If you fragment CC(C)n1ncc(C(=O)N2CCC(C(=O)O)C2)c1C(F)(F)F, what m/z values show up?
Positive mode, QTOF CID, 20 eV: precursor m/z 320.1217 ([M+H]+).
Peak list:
320.122 41 C13H17F3N3O3+
300.116 100 C13H16F2N3O3+
258.069 8 C10H10F2N3O3+
205.059 70 C8H8F3N2O+
163.012 8 C5H2F3N2O+
98.061 2 C5H8NO+
